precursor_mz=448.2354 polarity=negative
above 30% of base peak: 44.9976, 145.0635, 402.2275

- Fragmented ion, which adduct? [M+HCOO]-
- Neutral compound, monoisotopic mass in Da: 403.2372
- Which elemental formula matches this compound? C24H29N5O
- Putative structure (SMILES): Cc1nc2cc(NC(=O)CCc3c[nH]c4ccccc34)ccc2n1CCCN(C)C
- Which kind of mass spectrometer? Orbitrap ID-X
- Which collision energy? stepped or merged NCE 15/20/60
